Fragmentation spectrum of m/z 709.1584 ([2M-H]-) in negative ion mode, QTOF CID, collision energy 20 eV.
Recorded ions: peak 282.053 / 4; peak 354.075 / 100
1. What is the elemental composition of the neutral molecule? C16H18ClNO6
2. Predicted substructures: carboxylic acid; amide; benzene ring; aryl chloride
3. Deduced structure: c12cc(C(=O)N(CCC(=O)O)C3CCOCC3)cc(Cl)c1OCO2
